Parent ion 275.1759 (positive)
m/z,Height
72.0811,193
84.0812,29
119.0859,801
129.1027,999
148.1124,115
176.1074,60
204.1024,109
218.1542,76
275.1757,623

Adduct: [M+H]+
Formula: C16H22N2O2
Precursor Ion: C16H23N2O2+
Smiles: Cc1ccccc1C(C)C(=O)N1CC(=O)NCC1(C)C
Instrument: Bruker timsTOF Pro 2
Collision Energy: 20 eV
Ccs: 163.4
